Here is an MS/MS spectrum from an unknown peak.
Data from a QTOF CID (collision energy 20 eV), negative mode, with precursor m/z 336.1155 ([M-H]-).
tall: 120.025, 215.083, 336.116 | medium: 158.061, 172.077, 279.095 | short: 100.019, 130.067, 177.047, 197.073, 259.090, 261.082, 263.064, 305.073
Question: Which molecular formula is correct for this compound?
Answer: C19H16FN3O2
Question: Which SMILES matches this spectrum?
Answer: CNC(=O)C1Cc2ccccc2CN1C(=O)c1ccc(F)c(C#N)c1
